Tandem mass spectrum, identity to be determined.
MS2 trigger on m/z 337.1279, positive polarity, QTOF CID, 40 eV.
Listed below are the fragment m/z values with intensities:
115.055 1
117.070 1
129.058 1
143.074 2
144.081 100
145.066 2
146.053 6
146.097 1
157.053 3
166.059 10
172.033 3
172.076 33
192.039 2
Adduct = [M+H]+
Formula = C16H15F3N4O
Smiles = Cc1c(C(F)(F)F)n[nH]c1NC(=O)Cc1c[nH]c2cccc(C)c12
